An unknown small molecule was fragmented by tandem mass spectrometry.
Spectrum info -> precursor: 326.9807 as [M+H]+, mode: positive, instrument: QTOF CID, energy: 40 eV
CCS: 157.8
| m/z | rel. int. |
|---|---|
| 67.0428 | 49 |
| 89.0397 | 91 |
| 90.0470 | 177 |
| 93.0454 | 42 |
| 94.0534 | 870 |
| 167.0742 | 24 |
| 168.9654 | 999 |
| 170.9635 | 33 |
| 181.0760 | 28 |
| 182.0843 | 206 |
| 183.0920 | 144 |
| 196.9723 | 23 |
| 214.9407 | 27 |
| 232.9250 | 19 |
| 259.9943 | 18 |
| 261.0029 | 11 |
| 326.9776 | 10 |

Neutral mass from [M+H]+: 326.9807 - 1.0073 = 325.9734 Da.
The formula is C12H11BrN2O2S (+3.0 ppm, RDBE 8).
Interpretation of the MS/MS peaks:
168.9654 C7H6Br+, loss of C5H6N2O2S
94.0534 C5H6N2+, loss of C7H6BrO2S
93.0454 C5H5N2+, loss of C7H7BrO2S
90.0470 C7H6+, loss of C5H6BrN2O2S
89.0397 C7H5+, loss of C5H7BrN2O2S
Annotation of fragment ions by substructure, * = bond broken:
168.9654 *c1cccc(C)c1Br
94.0534 *Nc1ccccn1
93.0454 *Nc1ccccn1
90.0470 *c1cccc(C)c1*
Structure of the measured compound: 2-bromo-3-methyl-N-(pyridin-2-yl)benzene-1-sulfonamide, C12H11BrN2O2S, Cc1cccc(S(=O)(=O)Nc2ccccn2)c1Br.
